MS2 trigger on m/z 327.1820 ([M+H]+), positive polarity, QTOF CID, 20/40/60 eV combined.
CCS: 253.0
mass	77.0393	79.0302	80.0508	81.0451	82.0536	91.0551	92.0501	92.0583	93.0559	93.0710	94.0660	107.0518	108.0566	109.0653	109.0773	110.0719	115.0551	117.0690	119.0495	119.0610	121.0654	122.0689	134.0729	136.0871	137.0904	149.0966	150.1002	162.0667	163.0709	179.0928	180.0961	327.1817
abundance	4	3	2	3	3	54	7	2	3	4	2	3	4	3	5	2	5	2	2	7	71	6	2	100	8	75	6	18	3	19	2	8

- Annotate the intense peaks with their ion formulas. 179.0928 C8H11N4O+, 162.0667 C8H8N3O+, 149.0966 C10H13O+, 136.0871 C7H10N3+, 119.0610 C7H7N2+, 115.0551 C9H7+, 108.0566 C5H6N3+, 91.0551 C7H7+
- Product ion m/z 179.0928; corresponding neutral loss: C10H12O
- Anything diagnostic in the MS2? 77.0393 = phenyl
- Formula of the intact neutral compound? C18H22N4O2
- Rings/DBs: 10
- Which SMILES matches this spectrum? COc1ccccc1C(C)(C)NC(=O)Nc1ccc(C2CC2)nn1
